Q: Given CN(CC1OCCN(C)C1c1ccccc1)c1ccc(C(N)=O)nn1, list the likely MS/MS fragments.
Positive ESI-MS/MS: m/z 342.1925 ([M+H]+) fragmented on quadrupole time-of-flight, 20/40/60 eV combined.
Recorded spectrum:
tall (> 30 %): 342.193 [C18H24N5O2+], 267.124 [C15H15N4O+], 165.078 [C7H9N4O+]. medium (5–30 %): 190.123 [C12H16NO+], 188.107 [C12H14NO+], 148.051 [C7H6N3O+], 122.072 [C6H8N3+], 120.056 [C6H6N3+], 115.054 [C9H7+], 108.053, 99.068, 93.045 [C5H5N2+].
